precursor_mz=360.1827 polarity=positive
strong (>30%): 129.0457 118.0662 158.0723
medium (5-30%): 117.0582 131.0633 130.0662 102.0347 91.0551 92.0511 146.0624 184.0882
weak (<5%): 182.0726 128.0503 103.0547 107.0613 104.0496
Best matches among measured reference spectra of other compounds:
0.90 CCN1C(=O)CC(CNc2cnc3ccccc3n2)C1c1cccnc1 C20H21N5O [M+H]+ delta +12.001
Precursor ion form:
[M+H]+
Provide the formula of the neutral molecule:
C21H21N5O
Which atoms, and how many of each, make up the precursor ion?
C21H22N5O+
Key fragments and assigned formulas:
158.0723 C9H8N3+; 131.0633 C8H7N2+; 130.0662 C9H8N+; 129.0457 C8H5N2+; 118.0662 C8H8N+; 117.0582 C8H7N+; 102.0347 C7H4N+; 92.0511 C6H6N+
Any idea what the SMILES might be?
O=C1CC(CNc2cnc3ccccc3n2)C(c2cccnc2)N1C1CC1
Which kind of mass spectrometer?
Bruker timsTOF Pro 2
CE:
60 eV
Collision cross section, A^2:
186.1
